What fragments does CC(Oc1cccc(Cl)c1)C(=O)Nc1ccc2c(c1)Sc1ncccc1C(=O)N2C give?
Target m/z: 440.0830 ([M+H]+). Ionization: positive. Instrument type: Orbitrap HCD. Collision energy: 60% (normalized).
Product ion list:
- +++ (over 30%): 280.1081 265.0845 257.0617 252.1131 250.0974 225.0896 155.0257 91.0541
- ++ (5 to 30%): 312.0803 251.1053 127.0308 120.0568
